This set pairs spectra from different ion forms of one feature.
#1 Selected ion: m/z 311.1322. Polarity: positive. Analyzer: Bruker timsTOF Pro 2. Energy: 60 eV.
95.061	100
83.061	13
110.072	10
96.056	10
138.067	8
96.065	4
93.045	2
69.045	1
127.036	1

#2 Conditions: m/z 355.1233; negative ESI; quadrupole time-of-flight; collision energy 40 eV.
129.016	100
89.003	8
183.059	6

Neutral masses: 310.1249 from 311.1322 as [M+H]+, 310.1251 from 355.1233 as [M+HCOO]-.
1. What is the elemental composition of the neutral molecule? C14H16F2N4O2
2. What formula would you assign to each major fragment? from the [M+H]+ precursor, 138.067 C6H8N3O+, 110.072 C5H8N3+, 96.056 C4H6N3+, 95.061 C5H7N2+, 83.061 C4H7N2+
3. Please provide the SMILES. Cn1cc(CNC(=O)NCCOc2ccc(F)c(F)c2)cn1
4. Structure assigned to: 1-[2-(3,4-difluorophenoxy)ethyl]-3-[(1-methyl-1H-pyrazol-4-yl)methyl]urea
